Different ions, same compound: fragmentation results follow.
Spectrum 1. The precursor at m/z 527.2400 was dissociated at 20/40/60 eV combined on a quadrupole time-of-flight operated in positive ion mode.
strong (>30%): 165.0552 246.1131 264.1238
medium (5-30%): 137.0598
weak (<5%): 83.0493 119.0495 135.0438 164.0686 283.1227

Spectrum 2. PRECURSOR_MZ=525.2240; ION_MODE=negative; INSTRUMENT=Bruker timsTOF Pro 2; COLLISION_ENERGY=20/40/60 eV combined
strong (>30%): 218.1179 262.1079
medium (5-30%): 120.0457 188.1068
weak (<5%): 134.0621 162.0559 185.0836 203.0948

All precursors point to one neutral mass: 263.1164 from 527.2400 as [2M+H]+, 263.1156 from 525.2240 as [2M-H]-.
formula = C14H17NO4
fragments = from the [2M+H]+ precursor, 264.1238 C14H18NO4+; 246.1131 C14H16NO3+; 165.0552 C9H9O3+; 137.0598 C8H9O2+
smiles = COc1cc(CNC(=O)C2CC2C)ccc1C(=O)O
